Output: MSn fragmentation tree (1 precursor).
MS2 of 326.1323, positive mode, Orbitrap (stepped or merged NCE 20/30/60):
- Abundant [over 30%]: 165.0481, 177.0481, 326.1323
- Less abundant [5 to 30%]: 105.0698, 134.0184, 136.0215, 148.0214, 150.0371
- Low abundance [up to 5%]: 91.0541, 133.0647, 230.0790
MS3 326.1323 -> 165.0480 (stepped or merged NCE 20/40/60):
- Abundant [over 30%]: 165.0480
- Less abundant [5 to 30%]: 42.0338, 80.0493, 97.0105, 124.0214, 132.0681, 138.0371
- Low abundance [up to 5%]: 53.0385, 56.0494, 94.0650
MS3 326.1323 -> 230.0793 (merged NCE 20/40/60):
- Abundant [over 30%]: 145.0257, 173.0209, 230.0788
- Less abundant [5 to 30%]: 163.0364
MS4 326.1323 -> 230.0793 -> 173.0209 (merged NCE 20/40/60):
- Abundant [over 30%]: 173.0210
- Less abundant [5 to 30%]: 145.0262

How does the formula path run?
C18H20N3OS+ -(C10H11NO)-> C8H9N2S+
Which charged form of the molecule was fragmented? [M+H]+. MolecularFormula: C18H19N3OS. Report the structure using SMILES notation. Cn1nc(-c2cccs2)cc1CNC(=O)CCc1ccccc1.
